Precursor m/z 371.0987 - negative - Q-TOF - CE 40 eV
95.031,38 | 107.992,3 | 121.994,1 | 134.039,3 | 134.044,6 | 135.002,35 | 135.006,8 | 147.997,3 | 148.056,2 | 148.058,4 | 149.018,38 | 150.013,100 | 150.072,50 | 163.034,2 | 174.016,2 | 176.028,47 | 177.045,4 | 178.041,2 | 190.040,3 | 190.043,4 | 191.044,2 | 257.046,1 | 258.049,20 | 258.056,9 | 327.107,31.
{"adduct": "[M-H]-", "candidate_formulas": "C18H17FN4O2S (+0.9 ppm), C14H25FO6S2 (-4.5 ppm), C12H15F2N8O2P (+9.7 ppm); 132 CHNOPSFCl formulas within 10 ppm", "formula": "C18H17FN4O2S", "fragments": "176.028 C8H6N3S-; 150.072 C9H9FN-; 150.013 C6H4N3S-; 149.018 C7H5N2S-; 95.031 C6H4F-", "rdbe": "12", "smiles": "O=C(O)c1cc(F)ccc1CN1CCN(c2ncnc3sccc23)CC1"}
